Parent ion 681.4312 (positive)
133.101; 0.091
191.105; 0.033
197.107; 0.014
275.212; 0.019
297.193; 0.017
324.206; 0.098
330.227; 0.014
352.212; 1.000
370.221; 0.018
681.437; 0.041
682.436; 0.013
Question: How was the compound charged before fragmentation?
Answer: [2M+Na]+
Question: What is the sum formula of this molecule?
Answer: C18H27N5O
Question: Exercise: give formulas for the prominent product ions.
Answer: 352.212 C18H27N5NaO+, 133.101 C10H13+
Question: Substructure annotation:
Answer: methoxy; benzene ring
Question: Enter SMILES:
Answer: COC1CCCN(c2nnnn2Cc2c(C)cc(C)cc2C)CC1
Question: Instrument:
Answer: Bruker timsTOF Pro 2
Question: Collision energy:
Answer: stepped 20/40/60 eV
Question: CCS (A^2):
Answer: 256.7
